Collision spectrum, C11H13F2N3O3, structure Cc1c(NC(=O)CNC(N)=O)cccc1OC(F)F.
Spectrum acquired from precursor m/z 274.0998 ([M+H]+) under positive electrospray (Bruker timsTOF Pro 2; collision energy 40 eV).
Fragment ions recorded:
strong (>30%): 174.0730 [C8H10F2NO+]
medium (5-30%): 109.0454 [C7H6F+] 124.0769 161.0708 [C9H9N2O+]
weak (<5%): 106.0648 [C7H8N+] 117.0588 164.0755 173.0693 [C10H9N2O+]
